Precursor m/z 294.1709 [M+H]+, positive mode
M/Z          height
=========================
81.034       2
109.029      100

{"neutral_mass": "293.1627", "candidate_formulas": "C16H23NO4 (+3.1 ppm), C14H28FNS2 (-3.7 ppm), C13H27NO4S (-8.4 ppm); 15 CHNOPSFCl formulas within 10 ppm", "formula": "C16H23NO4", "precursor_ion": "C16H24NO4+", "fragments": "109.029 C6H5O2+", "smiles": "Cc1occc1C(=O)N1CCC(OCC2CCOC2)CC1", "name": "1-(2-methylfuran-3-carbonyl)-4-[(oxolan-3-yl)methoxy]piperidine", "instrument": "Bruker timsTOF Pro 2", "collision_energy": "60 eV", "ccs": "160.0"}
